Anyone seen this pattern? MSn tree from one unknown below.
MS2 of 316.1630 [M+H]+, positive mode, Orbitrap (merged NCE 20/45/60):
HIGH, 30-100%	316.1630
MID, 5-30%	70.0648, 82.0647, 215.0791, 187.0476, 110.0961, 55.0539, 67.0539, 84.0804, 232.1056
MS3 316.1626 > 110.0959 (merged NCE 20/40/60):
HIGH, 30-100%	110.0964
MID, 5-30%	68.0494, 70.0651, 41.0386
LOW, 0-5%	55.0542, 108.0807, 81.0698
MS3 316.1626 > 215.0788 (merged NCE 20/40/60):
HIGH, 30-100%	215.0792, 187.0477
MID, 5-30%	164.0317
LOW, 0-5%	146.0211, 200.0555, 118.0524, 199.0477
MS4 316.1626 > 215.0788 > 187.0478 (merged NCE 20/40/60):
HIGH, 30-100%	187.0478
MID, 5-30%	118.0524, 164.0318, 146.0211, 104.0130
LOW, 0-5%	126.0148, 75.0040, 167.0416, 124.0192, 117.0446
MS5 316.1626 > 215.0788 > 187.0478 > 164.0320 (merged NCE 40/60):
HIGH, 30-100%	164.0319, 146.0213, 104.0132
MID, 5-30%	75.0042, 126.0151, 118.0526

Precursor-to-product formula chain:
C15H21F3N3O+ -(C8H9F3N2O)-> C7H12N+
C15H21F3N3O+ -(C5H11NO)-> C10H10F3N2+ -(C2H4)-> C8H6F3N2+
{"formula": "C15H20F3N3O", "smiles": "FC(F)(F)c1ccnc(NC2CCN(C3CCOCC3)C2)c1"}
